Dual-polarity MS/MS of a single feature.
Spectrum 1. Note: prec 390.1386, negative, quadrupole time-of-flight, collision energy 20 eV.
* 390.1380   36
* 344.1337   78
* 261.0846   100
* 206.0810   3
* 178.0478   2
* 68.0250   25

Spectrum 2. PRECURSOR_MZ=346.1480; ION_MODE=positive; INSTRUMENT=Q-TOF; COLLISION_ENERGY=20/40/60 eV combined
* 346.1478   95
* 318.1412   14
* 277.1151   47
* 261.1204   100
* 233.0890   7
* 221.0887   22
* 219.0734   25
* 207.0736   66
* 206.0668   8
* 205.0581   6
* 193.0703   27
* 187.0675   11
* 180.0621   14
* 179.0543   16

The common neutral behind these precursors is 345.1404 from 390.1386 as [M+HCOO]-, 345.1407 from 346.1480 as [M+H]+.
Formula	C17H17F2N5O
Fragments	from the [M+HCOO]- precursor, 344.1337 C17H16F2N5O-, 261.0846 C14H11F2N2O-, 68.0250 C2H2N3-
Smiles	Cc1cc(N2CCC(O)(Cn3ccnn3)C2)c2ccc(F)c(F)c2n1
